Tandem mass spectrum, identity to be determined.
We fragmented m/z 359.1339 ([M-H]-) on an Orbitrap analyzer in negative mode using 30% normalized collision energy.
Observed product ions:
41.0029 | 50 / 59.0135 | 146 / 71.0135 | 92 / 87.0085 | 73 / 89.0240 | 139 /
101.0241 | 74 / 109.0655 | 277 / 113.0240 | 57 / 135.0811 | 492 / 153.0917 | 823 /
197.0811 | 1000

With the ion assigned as [M-H]-, the free molecule has mass 359.1339 + 1.0073 = 360.1412.
Mass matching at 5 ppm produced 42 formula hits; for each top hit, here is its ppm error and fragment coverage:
C17H25FO5S +1.4 ppm, 100%
C10H17FN10O4 -1.8 ppm, 100%
C16H24O9 -2.4 ppm, 100%
C12H20F4N4O4 -2.5 ppm, 100%
Parsimony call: C16H24O9 (-2.4 ppm, RDBE 5) beats C17H25FO5S, which covers the fragments equally but needs more heteroatom kinds.
Product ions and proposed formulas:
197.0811 C10H13O4-, loss of an anhydrohexose (C6H10O5)
153.0917 C9H13O2-, loss of C7H10O7
135.0811 C9H11O-, loss of C7H12O8
109.0655 C7H9O-, loss of C9H14O8
59.0135 C2H3O2-, loss of C14H20O7; acetate or sugar cross-ring ion
Bond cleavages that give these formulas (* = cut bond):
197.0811 *OC1OC=C(C(=O)O)C2CCC(C)C12
135.0811 *C1=COC(*)C2C(C)CCC12
Note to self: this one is CC1CCC2C(C(=O)O)=COC(OC3OC(CO)C(O)C(O)C3O)C12, C16H24O9.
Where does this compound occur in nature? Argylia radiata, Nepeta cataria and 6 more
